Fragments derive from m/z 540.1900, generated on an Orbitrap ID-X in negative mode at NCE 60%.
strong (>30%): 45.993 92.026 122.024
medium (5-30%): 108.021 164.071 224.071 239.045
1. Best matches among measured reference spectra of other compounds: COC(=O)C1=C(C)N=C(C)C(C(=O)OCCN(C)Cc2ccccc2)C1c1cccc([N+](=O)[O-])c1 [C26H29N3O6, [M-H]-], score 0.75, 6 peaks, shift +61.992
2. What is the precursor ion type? [M+Cl]-
3. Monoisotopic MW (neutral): 505.2213
4. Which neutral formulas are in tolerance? C28H31N3O6 (-1.4 ppm), C18H32ClF4N7O3 (+2.9 ppm), C22H29F2N9OS (+4.4 ppm); 127 CHNOPSFCl formulas within 5 ppm
5. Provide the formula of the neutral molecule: C28H31N3O6
6. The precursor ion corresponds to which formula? C28H31ClN3O6-
7. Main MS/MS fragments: 164.071 C9H10NO2-, 122.024 C6H4NO2-, 45.993 NO2-
